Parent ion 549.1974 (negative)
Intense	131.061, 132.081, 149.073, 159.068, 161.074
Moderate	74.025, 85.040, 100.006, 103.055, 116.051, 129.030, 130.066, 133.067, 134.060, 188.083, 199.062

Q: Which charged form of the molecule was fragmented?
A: [2M-H]-
Q: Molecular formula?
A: C12H13N5O3
Q: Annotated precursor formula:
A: C24H25N10O6-
Q: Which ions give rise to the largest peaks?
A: 199.062 C10H7N4O-; 159.068 C8H7N4-; 100.006 C3H2NO3-; 74.025 C2H4NO2-
Q: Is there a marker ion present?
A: 74.025 = glycinate
Q: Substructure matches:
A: carboxylic acid, amide, benzene ring
Q: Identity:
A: 2-{2-[5-(4-methylphenyl)-2H-1,2,3,4-tetrazol-2-yl]acetamido}acetic acid
Q: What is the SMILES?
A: n1nn(CC(=O)NCC(=O)O)nc1-c1ccc(C)cc1
Q: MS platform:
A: Bruker timsTOF Pro 2
Q: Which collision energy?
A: 60 eV
Q: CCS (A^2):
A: 229.9
